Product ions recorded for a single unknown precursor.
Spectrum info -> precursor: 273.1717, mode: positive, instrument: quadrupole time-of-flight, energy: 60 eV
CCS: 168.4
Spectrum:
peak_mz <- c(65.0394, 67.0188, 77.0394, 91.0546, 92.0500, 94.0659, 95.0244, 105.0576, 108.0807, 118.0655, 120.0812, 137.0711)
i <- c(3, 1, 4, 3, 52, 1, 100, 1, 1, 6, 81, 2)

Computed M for [M+H]+: 273.1717 - 1.0073 = 272.1644
Mass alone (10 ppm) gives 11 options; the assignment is C15H20N4O, error +2.6 ppm, RDBE 8.
So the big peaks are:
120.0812 C8H10N+, loss of C7H11N3O
118.0655 C8H8N+, loss of C7H13N3O
95.0244 C4H3N2O+, loss of C11H18N2
92.0500 C6H6N+, loss of C9H15N3O
77.0394 C6H5+, loss of C9H16N4O
Here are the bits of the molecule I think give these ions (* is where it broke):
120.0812 *CCc1ncccc1C
118.0655 *CCc1ncccc1C
95.0244 *C(=O)c1ccn(*)n1
92.0500 *c1ncccc1C
Identified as Cc1cccnc1CCNC(=O)c1ccn(C(C)C)n1 (molecular formula C15H20N4O).
